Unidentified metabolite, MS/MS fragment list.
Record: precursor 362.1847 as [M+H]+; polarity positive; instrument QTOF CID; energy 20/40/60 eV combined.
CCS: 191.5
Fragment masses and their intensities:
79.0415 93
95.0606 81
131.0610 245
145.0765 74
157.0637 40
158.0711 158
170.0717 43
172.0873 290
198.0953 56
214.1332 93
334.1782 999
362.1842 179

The [M+H]+ assignment implies a neutral mass of 362.1847 - 1.0073 = 361.1774 Da.
Got 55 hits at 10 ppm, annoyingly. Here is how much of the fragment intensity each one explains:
C17H24ClN7 -2.1 ppm, 97%
C20H22F3N3 +2.3 ppm, 100%
C18H19N9 +3.0 ppm, 97%
C22H23N3O2 -4.4 ppm, 97%
C15H23N9S -6.3 ppm, 100%
Tied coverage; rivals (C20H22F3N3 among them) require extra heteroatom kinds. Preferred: C18H19N9, +3.0 ppm, RDBE 14.
Going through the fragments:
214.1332 C13H16N3+, loss of C5H4N6
172.0873 C10H10N3+, loss of C8H10N6
170.0717 C10H8N3+, loss of C8H12N6
158.0711 C9H8N3+, loss of C9H12N6
157.0637 C9H7N3+, loss of C9H13N6
145.0765 C9H9N2+, loss of C9H11N7
95.0606 C5H7N2+, loss of C13H13N7
79.0415 C5H5N+, loss of C13H15N8
These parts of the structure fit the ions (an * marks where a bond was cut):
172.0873 *Cc1cnn(-c2ccncc2)c1C*
170.0717 *Cc1cnn(-c2ccncc2)c1C*
79.0415 *c1ccncc1
All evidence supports C18H19N9 with the connectivity CC1(C)Cc2c(cnn2-c2ccncc2)CN(c2nccn3nnnc23)C1.
